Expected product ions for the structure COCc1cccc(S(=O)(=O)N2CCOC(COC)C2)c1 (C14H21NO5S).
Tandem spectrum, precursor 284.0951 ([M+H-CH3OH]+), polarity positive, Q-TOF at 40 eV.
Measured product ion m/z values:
#mass/charge | RelativeIntensity [%] | label
85.011 | 21 | 
91.055 | 100 | C7H7+
98.060 | 14 | C5H8NO+
112.075 | 27 | C6H10NO+
125.043 | 32 | 
125.047 | 26 | 
215.075 | 3 | 
